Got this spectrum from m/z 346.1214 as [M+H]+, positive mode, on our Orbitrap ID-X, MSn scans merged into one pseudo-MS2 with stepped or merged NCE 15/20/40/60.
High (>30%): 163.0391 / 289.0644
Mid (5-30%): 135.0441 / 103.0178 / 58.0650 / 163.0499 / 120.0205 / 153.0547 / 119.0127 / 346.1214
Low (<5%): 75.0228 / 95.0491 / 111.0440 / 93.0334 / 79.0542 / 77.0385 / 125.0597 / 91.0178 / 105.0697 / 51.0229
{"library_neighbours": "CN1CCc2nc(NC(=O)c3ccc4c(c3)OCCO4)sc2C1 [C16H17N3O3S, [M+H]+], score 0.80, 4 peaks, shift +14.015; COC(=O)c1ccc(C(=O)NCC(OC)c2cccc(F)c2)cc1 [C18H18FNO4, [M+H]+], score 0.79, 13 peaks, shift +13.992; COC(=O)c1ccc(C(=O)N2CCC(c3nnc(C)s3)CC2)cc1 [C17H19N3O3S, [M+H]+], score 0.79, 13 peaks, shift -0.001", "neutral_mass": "345.1147", "formula": "C17H19N3O3S", "fragments": "289.0644 C14H13N2O3S+; 163.0391 C9H7O3+; 135.0441 C8H7O2+; 120.0205 C7H4O2+; 119.0127 C7H3O2+; 103.0178 C7H3O+; 75.0228 C6H3+; 58.0650 C3H8N+", "smiles": "CCN1CCc2nc(NC(=O)c3ccc(C(=O)OC)cc3)sc2C1", "name": "METHYL 4-({5-ETHYL-4H,5H,6H,7H-[1,3]THIAZOLO[5,4-C]PYRIDIN-2-YL}CARBAMOYL)BENZOATE"}
